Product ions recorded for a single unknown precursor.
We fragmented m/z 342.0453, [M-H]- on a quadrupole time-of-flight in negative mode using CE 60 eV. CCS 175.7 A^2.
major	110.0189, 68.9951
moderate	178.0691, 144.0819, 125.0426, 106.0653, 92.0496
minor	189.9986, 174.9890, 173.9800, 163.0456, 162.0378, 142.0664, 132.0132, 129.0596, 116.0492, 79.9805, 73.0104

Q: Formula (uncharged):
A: C12H16F3NO3S2
Q: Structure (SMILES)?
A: Cc1cc(S(=O)(=O)NC2(C(F)(F)F)CCOCC2)c(C)s1
